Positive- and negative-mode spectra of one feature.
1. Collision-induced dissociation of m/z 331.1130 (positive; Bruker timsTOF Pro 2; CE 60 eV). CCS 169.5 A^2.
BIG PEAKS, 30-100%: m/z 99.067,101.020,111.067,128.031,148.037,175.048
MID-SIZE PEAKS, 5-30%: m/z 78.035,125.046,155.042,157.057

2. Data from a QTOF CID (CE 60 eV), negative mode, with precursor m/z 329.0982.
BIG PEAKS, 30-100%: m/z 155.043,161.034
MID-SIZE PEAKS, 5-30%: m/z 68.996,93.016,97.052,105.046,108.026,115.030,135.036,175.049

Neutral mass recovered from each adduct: 330.1057 from 331.1130 as [M+H]+; 330.1055 from 329.0982 as [M-H]-.
Q: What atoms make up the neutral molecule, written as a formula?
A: C12H13F3N6O2
Q: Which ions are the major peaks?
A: from the [M+H]+ precursor, 175.048 C7H6F3N2+, 157.057 C7H7F2N2+, 155.042 C7H5F2N2+, 111.067 C4H7N4+, 99.067 C3H7N4+
Q: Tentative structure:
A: c12c(C(F)(F)F)nn(CC(=O)Nc3nncn3C)c1CCOC2
